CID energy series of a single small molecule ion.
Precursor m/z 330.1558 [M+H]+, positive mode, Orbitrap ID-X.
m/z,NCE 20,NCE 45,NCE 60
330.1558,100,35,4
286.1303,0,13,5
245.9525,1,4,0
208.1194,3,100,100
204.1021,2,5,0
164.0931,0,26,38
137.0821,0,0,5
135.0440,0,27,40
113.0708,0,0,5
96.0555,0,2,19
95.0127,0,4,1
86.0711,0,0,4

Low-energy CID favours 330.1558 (C16H20N5O3+), whereas high-energy CID favours 208.1194 (C9H14N5O+).
1. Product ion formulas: 286.1303 C14H16N5O2+; 208.1194 C9H14N5O+; 164.0931 C7H10N5+; 135.0440 C8H7O2+
2. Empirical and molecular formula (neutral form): C16H19N5O3
3. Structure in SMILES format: Nc1nc(N2CCOCC2)nc(N)c1Cc1ccc2c(c1)OCO2
